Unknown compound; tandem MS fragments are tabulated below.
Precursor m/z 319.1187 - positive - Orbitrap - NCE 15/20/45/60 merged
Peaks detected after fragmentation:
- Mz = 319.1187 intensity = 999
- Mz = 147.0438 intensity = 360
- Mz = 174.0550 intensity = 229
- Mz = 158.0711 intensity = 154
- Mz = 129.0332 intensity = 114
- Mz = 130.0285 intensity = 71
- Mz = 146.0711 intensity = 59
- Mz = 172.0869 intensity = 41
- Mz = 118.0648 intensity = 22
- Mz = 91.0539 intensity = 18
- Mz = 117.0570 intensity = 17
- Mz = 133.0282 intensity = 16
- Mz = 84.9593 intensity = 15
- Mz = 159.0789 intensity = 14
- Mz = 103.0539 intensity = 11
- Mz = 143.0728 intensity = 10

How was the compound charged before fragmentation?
[M+H]+
Q: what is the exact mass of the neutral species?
318.1117
Best-matching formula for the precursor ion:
C18H15N4O2+
For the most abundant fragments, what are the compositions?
174.0550 C10H8NO2+; 158.0711 C9H8N3+; 146.0711 C8H8N3+; 130.0285 C8H4NO+; 129.0332 C9H5O+
Give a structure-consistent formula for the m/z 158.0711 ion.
C9H8N3+
Which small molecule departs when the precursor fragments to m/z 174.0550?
C8H7N3
Elemental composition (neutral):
C18H14N4O2
Anyone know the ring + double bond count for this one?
14
Substructures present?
imide; benzene ring; pyridine; pyrazole
Annotated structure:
O=C1c2ccccc2C(=O)N1CCn1ccc(-c2cccnc2)n1
Best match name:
2-{2-[3-(pyridin-3-yl)-1H-pyrazol-1-yl]ethyl}-2,3-dihydro-1H-isoindole-1,3-dione
